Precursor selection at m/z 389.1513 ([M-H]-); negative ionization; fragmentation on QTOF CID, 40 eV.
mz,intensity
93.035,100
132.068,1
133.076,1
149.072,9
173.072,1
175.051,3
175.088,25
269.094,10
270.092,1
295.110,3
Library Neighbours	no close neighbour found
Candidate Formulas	C14H31ClN2O6S (-1.4 ppm), C23H22N2O4 (+1.6 ppm), C13H23FN8O3S (-3.1 ppm), C20H32ClFS2 (-8.3 ppm), C19H18N8O2 (+8.5 ppm); 122 CHNOPSFCl formulas within 10 ppm
Formula	C23H22N2O4
Smiles	CC(=O)Nc1ccc(NC(=O)c2ccccc2OCCOc2ccccc2)cc1
Name	N-(4-acetamidophenyl)-2-(2-phenoxyethoxy)benzamide
